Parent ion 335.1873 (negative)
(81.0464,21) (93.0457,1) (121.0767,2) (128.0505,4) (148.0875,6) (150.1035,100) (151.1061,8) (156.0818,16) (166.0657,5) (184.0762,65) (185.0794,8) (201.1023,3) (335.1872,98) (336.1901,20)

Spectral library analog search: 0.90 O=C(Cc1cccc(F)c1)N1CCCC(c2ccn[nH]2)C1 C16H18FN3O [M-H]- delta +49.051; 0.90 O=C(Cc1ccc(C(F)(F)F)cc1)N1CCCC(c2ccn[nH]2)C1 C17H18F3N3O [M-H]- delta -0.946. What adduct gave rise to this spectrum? [M-H]-. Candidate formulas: C16H29FO6 (-0.7 ppm), C20H24N4O (-1.3 ppm), C15H24F4N4 (+2.6 ppm), C17H30F2O2S (+3.3 ppm), C14H29ClN4O3 (+5.2 ppm); 24 CHNOPSFCl formulas within 10 ppm. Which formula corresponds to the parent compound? C20H24N4O. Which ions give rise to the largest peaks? 184.0762 C12H10NO-, 156.0818 C11H10N-, 150.1035 C8H12N3-, 148.0875 C8H10N3-, 81.0464 C4H5N2-. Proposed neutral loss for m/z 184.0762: C8H13N3. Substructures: amide; benzene ring; indole; piperidine; pyrazole. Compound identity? 4-(1H-indol-3-yl)-1-[3-(1H-pyrazol-5-yl)piperidin-1-yl]butan-1-one. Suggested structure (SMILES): O=C(CCCc1c[nH]c2ccccc12)N1CCCC(c2ccn[nH]2)C1. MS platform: Bruker timsTOF Pro 2. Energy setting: stepped 20/40/60 eV. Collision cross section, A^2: 175.9.
